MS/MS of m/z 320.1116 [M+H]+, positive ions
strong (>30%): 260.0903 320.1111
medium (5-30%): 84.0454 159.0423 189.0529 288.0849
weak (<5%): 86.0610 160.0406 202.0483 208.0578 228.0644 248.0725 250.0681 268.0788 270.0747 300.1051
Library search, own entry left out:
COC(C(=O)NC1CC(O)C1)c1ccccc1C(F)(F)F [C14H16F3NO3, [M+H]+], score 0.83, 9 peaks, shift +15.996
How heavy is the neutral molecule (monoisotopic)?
319.1031
Which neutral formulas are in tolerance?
C14H16F3NO4 (+3.7 ppm), C13H18FNO7 (-7.5 ppm), C12H16ClF2N5O (+10.0 ppm); 56 CHNOPSFCl formulas within 10 ppm
Write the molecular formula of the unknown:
C14H16F3NO4
Fragment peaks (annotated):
288.0849 C13H13F3NO3+, 260.0903 C12H13F3NO2+, 189.0529 C9H8F3O+
Calc. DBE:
6
Functional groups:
amide, alcohol, methoxy, benzene ring, trifluoromethyl
Known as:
rac-N-[(3R,4R)-4-hydroxyoxolan-3-yl]-2-methoxy-2-[2-(trifluoromethyl)phenyl]acetamide
What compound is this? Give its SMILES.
COC(C(=O)NC1COCC1O)c1ccccc1C(F)(F)F
Instrument:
Bruker timsTOF Pro 2
CE:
20 eV
Collision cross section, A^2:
162.3
